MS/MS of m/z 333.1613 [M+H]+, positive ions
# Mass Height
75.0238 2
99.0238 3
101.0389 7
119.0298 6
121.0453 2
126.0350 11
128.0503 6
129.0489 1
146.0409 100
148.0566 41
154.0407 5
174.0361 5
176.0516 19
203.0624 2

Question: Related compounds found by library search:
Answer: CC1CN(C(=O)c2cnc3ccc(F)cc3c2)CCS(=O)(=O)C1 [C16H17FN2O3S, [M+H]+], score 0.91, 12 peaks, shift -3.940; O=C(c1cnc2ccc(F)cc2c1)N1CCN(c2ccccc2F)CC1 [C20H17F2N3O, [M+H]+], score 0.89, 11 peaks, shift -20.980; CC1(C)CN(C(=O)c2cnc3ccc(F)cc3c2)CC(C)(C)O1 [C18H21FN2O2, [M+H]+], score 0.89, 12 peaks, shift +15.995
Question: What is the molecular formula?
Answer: C18H21FN2O3
Question: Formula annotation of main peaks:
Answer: 176.0516 C10H7FNO+, 174.0361 C10H5FNO+, 148.0566 C9H7FN+, 146.0409 C9H5FN+
Question: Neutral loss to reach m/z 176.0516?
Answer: C8H15NO2
Question: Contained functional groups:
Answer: amide, benzene ring, pyridine, morpholine, aryl fluoride
Question: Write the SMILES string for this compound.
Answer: CC(C)OCC1CN(C(=O)c2cnc3ccc(F)cc3c2)CCO1
Question: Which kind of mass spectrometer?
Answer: Bruker timsTOF Pro 2
Question: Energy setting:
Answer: 60 eV
Question: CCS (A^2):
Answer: 179.4
